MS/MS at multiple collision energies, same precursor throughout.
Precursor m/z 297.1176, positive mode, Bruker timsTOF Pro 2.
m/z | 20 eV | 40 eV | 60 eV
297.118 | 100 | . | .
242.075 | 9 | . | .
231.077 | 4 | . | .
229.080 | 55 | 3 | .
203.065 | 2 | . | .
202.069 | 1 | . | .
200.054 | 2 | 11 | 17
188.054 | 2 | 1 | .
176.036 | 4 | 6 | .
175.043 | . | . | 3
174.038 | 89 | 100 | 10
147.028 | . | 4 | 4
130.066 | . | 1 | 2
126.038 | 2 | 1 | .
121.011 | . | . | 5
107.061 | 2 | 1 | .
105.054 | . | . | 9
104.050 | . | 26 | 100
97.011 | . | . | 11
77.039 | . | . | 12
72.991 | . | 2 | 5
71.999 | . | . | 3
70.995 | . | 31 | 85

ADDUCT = [M+H]+
FRAGMENTS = 229.080 C13H13N2S+; 200.054 C12H10NS+; 174.038 C10H8NS+; 77.039 C6H5+
FORMULA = C16H16N4S
SMILES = c1ccc(-c2nc(CN3CC(n4cccn4)C3)cs2)cc1
